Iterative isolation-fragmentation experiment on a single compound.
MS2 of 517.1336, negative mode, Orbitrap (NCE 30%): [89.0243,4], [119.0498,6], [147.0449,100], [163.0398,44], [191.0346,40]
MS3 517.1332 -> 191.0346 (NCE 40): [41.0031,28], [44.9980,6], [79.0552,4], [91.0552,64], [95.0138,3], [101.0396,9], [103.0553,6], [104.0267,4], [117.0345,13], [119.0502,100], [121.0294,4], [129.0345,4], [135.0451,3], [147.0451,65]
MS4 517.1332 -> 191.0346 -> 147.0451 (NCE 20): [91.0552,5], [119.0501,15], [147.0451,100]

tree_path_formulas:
C25H25O12- -(C15H18O8)-> C10H7O4- -(CO2)-> C9H7O2-
{"adduct": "[M-H]-", "formula": "C25H26O12", "np_class": "Terpenoids / Monoterpenoids", "smiles": "O=C(C=Cc1ccc(O)cc1)OCC1=CC2OC(=O)C3=COC(OC4OC(CO)C(O)C(O)C4O)C1C32", "name": "10-O-Coumaroyl-10-O-deacetylasperuloside", "reported_from": "Daphniphyllum himalense, Daphniphyllum himalaense, Daphniphyllum angustifolium"}
